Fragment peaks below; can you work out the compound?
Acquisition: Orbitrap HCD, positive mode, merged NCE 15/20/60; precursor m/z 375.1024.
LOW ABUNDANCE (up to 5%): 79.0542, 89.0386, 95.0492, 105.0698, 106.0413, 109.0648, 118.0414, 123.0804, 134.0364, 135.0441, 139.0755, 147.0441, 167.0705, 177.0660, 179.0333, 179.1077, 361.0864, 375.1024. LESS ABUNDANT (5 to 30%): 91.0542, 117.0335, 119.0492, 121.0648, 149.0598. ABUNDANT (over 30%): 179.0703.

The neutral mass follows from [M+H]+ as 375.1024 - 1.0073 = 374.0951 Da.
72 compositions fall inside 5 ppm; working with C18H18N2O5S (+4.0 ppm; RDBE 11).
Fragment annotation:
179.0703 C10H11O3+, loss of C8H8N2O2S
149.0598 C9H9O2+, loss of C9H10N2O3S
121.0648 C8H9O+, loss of C10H10N2O4S
119.0492 C8H7O+, loss of C10H12N2O4S
117.0335 C8H5O+, loss of C10H14N2O4S
105.0698 C8H9+, loss of C10H10N2O5S
91.0542 C7H7+, loss of C11H12N2O5S; benzyl/tropylium
So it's COC(=O)c1ccc(OC)c(CN2C=NS(=O)(=O)c3ccc(C)cc32)c1, which fits C18H18N2O5S.
